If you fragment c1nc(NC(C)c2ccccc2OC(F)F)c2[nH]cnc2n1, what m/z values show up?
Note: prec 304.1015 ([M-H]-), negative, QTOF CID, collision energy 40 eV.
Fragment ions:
- Strong: 133.0391,134.0470
- Medium: 107.0363,117.0200,132.0311,144.0308,160.0628,221.0701,236.0927,249.0656
- Weak: 90.0105,92.0248,106.0290,135.0449,264.0932
CCS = 174.1
